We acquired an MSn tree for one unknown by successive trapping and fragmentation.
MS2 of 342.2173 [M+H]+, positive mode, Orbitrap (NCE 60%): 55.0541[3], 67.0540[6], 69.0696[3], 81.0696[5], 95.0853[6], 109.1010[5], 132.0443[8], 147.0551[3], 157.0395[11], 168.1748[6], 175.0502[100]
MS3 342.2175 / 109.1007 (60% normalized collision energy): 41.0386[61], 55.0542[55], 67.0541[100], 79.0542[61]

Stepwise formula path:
C20H28N3O2+, minus C12H15N3O2 gives C8H13+
Molecular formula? C20H27N3O2. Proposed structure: O=C1NCc2c(NC(=O)N3CCCC4(CCCCC4)CC3)cccc21.
